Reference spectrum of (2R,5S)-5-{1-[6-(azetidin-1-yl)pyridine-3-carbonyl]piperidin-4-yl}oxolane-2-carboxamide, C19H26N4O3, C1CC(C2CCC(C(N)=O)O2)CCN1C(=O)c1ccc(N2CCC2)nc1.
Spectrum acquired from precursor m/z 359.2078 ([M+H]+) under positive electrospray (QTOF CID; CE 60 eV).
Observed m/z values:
133.0402 : 100 C7H5N2O+, 161.0715 : 44 C9H9N2O+, 78.0346 : 24 C5H4N+, 105.0454 : 23 C6H5N2+, 135.0562 : 6 C7H7N2O+, 106.0657 : 4 C7H8N+, 118.0530 : 4 C7H6N2+, 106.0294 : 3 C6H4NO+, 133.0770 : 2 C8H9N2+
